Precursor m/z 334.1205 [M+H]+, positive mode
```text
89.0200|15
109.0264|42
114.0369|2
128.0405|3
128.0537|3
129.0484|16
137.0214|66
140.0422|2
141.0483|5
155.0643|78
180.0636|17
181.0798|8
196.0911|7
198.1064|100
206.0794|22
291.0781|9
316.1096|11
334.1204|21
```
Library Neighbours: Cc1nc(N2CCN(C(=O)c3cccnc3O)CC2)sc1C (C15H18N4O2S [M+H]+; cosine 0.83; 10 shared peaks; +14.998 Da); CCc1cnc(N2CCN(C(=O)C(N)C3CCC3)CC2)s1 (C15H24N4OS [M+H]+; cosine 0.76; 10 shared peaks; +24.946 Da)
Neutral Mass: 333.1123
Candidate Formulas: C14H18F3N3OS (+2.9 ppm), C12H21ClN5O2P (+3.3 ppm), C11H22F2NO6P (-6.2 ppm), C17H17F2N3S (+6.3 ppm), C12H22ClF2NO5 (-6.7 ppm); 70 CHNOPSFCl formulas within 10 ppm
Formula: C14H18F3N3OS
Fragments: 198.1064 C9H16N3S+, 155.0643 C7H11N2S+, 137.0214 C5H4F3O+
Smiles: s1c(CC)cnc1N1CCN(C(=O)C2CC2C(F)(F)F)CC1
Instrument: Bruker timsTOF Pro 2
Collision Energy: 40 eV
Ccs: 174.8
